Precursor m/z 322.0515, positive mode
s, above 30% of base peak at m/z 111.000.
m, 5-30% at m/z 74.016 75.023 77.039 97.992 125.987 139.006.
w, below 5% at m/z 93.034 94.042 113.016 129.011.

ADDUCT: [M+H]+
NEUTRAL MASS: 321.0438
CANDIDATE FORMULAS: C9H10F2N5O4P (+1.2 ppm), C12H16ClNO5S (+1.4 ppm), C14H7N7OS (+2.9 ppm), C10H7N7O6 (-4.9 ppm), C19H9F2NS (+5.8 ppm); 84 CHNOPSFCl formulas within 10 ppm
FORMULA: C12H16ClNO5S
FRAGMENTS: 113.016 C6H6Cl+, 111.000 C6H4Cl+, 77.039 C6H5+, 75.023 C6H3+, 74.016 C6H2+
SMILES: CCCN(CC(=O)O)S(=O)(=O)c1cc(Cl)ccc1OC
NAME: 2-(N-propyl-5-chloro-2-methoxybenzenesulfonamido)acetic acid
INSTRUMENT: Bruker timsTOF Pro 2
COLLISION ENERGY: 60 eV
CCS: 161.9
